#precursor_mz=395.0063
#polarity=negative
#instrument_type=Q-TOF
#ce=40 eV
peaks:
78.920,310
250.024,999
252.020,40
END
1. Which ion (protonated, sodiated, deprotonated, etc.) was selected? [M-H]-
2. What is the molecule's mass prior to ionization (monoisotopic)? 396.0143
3. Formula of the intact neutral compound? C16H17BrN2O3S
4. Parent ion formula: C16H16BrN2O3S-
5. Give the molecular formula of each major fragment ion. 250.024 C12H13BrN-; 78.920 Br-
6. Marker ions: 78.920 = bromide
7. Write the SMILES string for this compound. O=S(=O)(Cc1ccon1)N1c2ccc(Br)cc2C2CCCCC21
